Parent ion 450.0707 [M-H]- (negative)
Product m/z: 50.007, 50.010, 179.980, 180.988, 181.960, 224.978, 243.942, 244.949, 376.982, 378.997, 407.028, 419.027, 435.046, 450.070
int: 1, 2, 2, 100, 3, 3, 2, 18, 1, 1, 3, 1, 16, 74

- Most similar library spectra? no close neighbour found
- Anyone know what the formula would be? C20H22ClN3O3S2
- Note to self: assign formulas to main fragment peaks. 435.046 C19H18ClN3O3S2-, 407.028 C18H16ClN2O3S2-, 180.988 C9H6ClS-
- Detected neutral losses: CH3 (a methyl radical) to 435.046
- Double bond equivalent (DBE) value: 11
- Any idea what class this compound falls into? Diazinanes / Piperazines
- Tentative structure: COc1ccc(NS(=O)(=O)c2sc3ccc(Cl)cc3c2C)cc1N1CCNCC1
- Instrument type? Orbitrap ID-X
- Energy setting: stepped or merged NCE 20/30/45/60
